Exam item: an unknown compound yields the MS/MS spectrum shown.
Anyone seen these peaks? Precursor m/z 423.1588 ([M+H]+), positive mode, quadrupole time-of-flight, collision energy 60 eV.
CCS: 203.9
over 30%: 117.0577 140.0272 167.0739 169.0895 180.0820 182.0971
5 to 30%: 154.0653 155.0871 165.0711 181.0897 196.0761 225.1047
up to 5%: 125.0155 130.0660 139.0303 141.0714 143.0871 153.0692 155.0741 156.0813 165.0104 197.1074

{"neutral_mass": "422.1510", "fragments": "182.0971 C13H12N+; 167.0739 C12H9N+; 140.0272 C7H7ClN+", "diagnostic_ions": "130.0660 = indolylmethyl (quinolinium)", "formula": "C23H23ClN4O2", "rdbe": "14", "smiles": "NC(=O)NC(CC(=O)N1CC=C(c2c[nH]c3ccccc23)CC1)c1ccccc1Cl", "name": "[1-(2-chlorophenyl)-3-[4-(1H-indol-3-yl)-1,2,3,6-tetrahydropyridin-1-yl]-3-oxopropyl]urea"}
